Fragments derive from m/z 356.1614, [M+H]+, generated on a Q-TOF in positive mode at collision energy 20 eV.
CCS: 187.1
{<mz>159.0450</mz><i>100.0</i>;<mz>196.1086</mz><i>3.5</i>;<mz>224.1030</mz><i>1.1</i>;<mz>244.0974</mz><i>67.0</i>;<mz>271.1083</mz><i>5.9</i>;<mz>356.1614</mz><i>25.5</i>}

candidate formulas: C16H22FN3O5 (-0.6 ppm), C12H21N9O2S (+0.7 ppm), C19H21N3O4 (+2.6 ppm), C14H21F4N3O3 (+6.2 ppm), C24H21NO2 (-8.7 ppm); 57 CHNOPSFCl formulas within 10 ppm
formula: C19H21N3O4
precursor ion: C19H22N3O4+
fragments: 244.0974 C14H14NO3+, 196.1086 C9H14N3O2+, 159.0450 C10H7O2+
rdbe: 11
smiles: Cc1c(C(=O)N2CCOCC2c2nnc(C(C)C)o2)oc2ccccc12
